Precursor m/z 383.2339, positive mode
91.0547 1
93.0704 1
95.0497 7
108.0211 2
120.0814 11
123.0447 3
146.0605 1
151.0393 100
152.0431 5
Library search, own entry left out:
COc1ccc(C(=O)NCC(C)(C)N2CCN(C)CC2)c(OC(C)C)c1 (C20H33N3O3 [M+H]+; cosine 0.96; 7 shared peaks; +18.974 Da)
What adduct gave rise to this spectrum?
[M+H]+
Which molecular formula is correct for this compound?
C23H30N2O3
What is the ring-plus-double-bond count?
10
Enter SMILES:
O(C)c1ccc(C(=O)Nc2cc(CN3CCCC3)ccc2C)c(OC(C)C)c1
Which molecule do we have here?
4-methoxy-N-{2-methyl-5-[(pyrrolidin-1-yl)methyl]phenyl}-2-(propan-2-yloxy)benzamide
MS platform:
Bruker timsTOF Pro 2
CE:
60 eV
CCS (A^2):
201.8
